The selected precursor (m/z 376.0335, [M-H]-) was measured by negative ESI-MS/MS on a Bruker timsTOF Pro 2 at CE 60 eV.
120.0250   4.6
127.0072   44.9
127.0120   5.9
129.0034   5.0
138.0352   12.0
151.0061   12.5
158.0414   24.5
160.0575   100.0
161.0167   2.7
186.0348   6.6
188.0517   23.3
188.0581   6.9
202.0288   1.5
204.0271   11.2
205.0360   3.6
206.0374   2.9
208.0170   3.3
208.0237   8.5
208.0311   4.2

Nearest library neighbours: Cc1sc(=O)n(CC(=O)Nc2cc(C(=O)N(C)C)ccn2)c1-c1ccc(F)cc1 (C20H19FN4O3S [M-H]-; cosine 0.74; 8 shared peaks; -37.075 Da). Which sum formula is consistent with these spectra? C17H13ClFN3O2S. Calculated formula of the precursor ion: C17H12ClFN3O2S-. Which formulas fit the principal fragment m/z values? 208.0237 C10H7FNOS-; 151.0061 C7H4ClN2-; 127.0072 C5H4ClN2-. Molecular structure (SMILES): Cc1sc(=O)n(CC(=O)Nc2ccc(Cl)cn2)c1-c1ccc(F)cc1.
